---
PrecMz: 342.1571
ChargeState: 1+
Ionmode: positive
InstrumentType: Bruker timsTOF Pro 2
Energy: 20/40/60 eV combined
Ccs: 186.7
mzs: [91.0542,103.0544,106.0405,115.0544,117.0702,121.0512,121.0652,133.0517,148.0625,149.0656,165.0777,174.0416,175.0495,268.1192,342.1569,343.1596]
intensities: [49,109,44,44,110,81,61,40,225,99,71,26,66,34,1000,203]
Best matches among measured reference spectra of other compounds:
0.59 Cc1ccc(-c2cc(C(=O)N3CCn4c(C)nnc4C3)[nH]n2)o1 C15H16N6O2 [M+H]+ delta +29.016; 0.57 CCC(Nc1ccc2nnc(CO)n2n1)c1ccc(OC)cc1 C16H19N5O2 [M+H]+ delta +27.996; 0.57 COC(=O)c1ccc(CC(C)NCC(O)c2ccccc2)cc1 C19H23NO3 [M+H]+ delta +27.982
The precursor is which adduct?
[M+H]+
Top-ranked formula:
C17H19N5O3
MS2 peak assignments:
165.0777 C7H9N4O+; 148.0625 C6H6N5+; 121.0652 C8H9O+; 117.0702 C9H9+; 103.0544 C8H7+
Any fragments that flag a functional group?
91.0542 = benzyl/tropylium
Assigned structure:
c1(-c2noc(CC(O)Cc3ccccc3)n2)cnc(COC)nc1N
